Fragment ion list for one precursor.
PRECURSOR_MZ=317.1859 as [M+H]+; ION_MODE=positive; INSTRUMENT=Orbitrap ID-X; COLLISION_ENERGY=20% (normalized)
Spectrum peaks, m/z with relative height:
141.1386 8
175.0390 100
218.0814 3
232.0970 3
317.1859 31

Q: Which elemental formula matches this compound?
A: C18H24N2O3
Q: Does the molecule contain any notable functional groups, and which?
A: amide, methoxy, tertiary amine, benzene ring, piperazine, furan
Q: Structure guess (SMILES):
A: COc1ccc2occ(C(=O)N3CCN(C)CC3C(C)C)c2c1
